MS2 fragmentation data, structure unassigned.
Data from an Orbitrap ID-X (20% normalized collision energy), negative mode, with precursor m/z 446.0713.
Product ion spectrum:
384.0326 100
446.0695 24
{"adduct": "[M-H]-", "neutral_mass": "447.0788", "precursor_ion": "C21H17FNO7S-", "formula": "C21H18FNO7S", "rdbe": "13", "groups": "ester; phenol; alcohol; aniline nitrogen; sulfonamide; benzene ring; aryl fluoride", "smiles": "O=C(OCCO)c1ccc(NS(=O)(=O)c2cccc(-c3cc(F)ccc3O)c2)cc1O"}
